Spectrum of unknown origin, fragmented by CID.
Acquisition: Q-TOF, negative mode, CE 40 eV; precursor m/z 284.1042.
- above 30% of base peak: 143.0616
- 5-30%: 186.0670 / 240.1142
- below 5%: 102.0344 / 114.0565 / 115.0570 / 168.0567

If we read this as [M-H]-, the neutral should be 284.1042 + 1.0073 = 285.1115 Da.
The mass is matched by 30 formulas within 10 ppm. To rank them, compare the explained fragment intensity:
C15H15N3O3 +0.5 ppm, 100%
C9H16N7O2P +4.1 ppm, 100%
C13H20NO4P -5.3 ppm, 100%
C8H12FN9O2 +5.9 ppm, 100%
C14H20ClNO3 -5.9 ppm, 100%
Tie-break: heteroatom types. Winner C15H15N3O3 (+0.5 ppm, RDBE 10); runner-up C9H16N7O2P needs more element kinds.
Given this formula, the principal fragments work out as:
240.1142 C14H14N3O-, loss of carbon dioxide (CO2)
186.0670 C10H8N3O-, loss of C5H6O2
168.0567 C10H6N3-, loss of C5H8O3
143.0616 C9H7N2-, loss of C6H7NO3
Solution: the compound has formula C15H15N3O3 and SMILES c1ccccc1-c1cc(C(=O)N2CCC(C(=O)O)C2)n[nH]1.
